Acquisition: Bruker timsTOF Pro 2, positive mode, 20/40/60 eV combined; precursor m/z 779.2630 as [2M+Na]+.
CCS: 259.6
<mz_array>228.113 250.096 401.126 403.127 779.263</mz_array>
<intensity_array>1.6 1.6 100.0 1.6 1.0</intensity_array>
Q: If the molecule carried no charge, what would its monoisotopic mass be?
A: 378.1362
Q: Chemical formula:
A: C17H22N4O4S
Q: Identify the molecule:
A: 4-[(1-{imidazo[1,2-a]pyridine-2-carbonyl}piperidin-3-yl)sulfonyl]morpholine
Q: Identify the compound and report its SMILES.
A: O=C(c1cn2ccccc2n1)N1CCCC(S(=O)(=O)N2CCOCC2)C1
